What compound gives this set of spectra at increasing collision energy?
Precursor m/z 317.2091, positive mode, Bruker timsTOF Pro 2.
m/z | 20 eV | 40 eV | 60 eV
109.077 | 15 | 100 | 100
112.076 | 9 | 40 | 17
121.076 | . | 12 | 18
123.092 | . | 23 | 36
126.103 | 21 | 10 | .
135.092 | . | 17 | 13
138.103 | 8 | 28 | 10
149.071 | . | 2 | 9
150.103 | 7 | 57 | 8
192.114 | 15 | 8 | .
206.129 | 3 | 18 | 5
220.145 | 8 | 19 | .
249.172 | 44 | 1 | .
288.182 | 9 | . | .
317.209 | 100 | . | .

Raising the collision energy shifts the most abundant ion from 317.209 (C16H25N6O+) to 109.077 (C6H9N2+).
ADDUCT	[M+H]+
FRAGMENTS	249.172 C13H21N4O+, 220.145 C12H18N3O+, 206.129 C11H16N3O+, 192.114 C10H14N3O+, 150.103 C8H12N3+, 138.103 C7H12N3+, 135.092 C8H11N2+, 126.103 C6H12N3+
FORMULA	C16H24N6O
SMILES	Cc1c(C2CNCC2C(=O)N(C)CCn2cccn2)cnn1C
NAME	(3R,4S)-4-(1,5-dimethyl-1H-pyrazol-4-yl)-N-methyl-N-[2-(1H-pyrazol-1-yl)ethyl]pyrrolidine-3-carboxamide
